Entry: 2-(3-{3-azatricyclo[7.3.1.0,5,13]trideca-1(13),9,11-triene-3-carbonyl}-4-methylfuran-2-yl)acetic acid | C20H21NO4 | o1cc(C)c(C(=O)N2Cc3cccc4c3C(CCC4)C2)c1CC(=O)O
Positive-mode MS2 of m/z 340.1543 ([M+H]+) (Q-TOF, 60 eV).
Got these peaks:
172.1125|3,170.0968|3,149.0238|2,145.1017|3,142.0777|9,141.0702|4,139.0393|8,129.0700|3,123.0445|100,121.0288|6,95.0499|3,93.0341|3,67.0552|2
CCS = 181.1
